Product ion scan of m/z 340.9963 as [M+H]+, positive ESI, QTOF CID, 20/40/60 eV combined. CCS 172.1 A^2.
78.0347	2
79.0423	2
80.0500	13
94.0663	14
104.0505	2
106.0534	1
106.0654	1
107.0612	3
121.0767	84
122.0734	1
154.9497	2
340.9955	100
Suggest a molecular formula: C13H13BrN2O2S. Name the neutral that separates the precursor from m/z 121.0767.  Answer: C6H5BrO2S. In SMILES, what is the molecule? CC(NS(=O)(=O)c1cccc(Br)c1)c1ccncc1.
